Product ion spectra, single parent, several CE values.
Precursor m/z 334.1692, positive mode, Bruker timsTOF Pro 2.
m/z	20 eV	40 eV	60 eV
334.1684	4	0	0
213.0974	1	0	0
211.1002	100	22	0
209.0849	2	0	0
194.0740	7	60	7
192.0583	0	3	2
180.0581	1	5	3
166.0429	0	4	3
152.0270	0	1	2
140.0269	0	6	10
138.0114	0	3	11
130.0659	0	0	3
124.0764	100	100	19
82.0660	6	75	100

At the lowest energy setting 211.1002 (C11H16ClN2+) is the base peak; at the highest, 82.0660 (C5H8N+) is.
{"adduct": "[M+H]+", "fragments": "211.1002 C11H16ClN2+; 194.0740 C11H13ClN+; 140.0269 C7H7ClN+; 138.0114 C7H5ClN+; 124.0764 C7H10NO+; 82.0660 C5H8N+", "formula": "C18H24ClN3O", "smiles": "Cc1noc(C)c1C(C)NCC1CCN(c2ccccc2Cl)C1"}
